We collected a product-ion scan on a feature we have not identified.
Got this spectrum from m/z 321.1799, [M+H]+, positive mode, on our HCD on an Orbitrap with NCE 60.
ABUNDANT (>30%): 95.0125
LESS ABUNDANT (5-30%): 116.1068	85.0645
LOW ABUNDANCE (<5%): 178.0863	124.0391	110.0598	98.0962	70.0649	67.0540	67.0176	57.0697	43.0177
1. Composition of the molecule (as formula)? C17H24N2O4
2. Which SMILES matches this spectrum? C1(CN(C)C(=O)C2CCN(C(=O)c3ccoc3)CC2)CCCO1
